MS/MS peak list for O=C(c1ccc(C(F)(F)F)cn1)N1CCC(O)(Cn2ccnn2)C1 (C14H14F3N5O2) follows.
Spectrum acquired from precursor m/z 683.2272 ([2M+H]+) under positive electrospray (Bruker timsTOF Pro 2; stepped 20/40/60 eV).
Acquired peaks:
342.118; 100 <C14H15F3N5O2+> | 146.024; 9 | 243.073; 4 | 82.066; 4 <C5H8N+>
